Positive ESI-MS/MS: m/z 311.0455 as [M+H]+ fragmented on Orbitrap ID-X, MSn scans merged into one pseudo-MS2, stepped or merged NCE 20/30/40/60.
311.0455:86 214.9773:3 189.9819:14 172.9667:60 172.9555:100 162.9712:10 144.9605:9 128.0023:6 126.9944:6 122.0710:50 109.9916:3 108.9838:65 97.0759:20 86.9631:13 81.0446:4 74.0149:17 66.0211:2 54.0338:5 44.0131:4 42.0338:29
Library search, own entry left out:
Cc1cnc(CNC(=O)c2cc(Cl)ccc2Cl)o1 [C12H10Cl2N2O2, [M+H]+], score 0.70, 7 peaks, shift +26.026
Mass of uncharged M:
310.0388
Candidate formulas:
C8H17ClFO7P (-0.7 ppm), C13H12Cl2N4O (-1.9 ppm), C16H7FN2O4 (-2.5 ppm), C17H11O4P (-4.1 ppm), C10H12ClFN2O6 (+4.6 ppm); 44 CHNOPSFCl formulas within 5 ppm
So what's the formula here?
C13H12Cl2N4O
Report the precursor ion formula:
C13H13Cl2N4O+
Q: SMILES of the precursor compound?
Cc1nn(C)cc1C=NNC(=O)c1cc(Cl)ccc1Cl
